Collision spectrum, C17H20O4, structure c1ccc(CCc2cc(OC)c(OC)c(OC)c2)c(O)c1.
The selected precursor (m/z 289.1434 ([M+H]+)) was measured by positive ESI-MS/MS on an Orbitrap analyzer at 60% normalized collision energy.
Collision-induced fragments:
[91.054,0.52](C7H7+) [93.070,0.49](C7H9+) [95.049,0.34](C6H7O+) [103.054,0.84](C8H7+) [107.049,0.16](C7H7O+) [121.065,1.00](C8H9O+) [133.029,0.14](C8H5O2+) [151.076,0.12](C9H11O2+) [165.055,0.34](C9H9O3+) [167.071,0.16](C9H11O3+) [180.079,0.13](C10H12O3+)
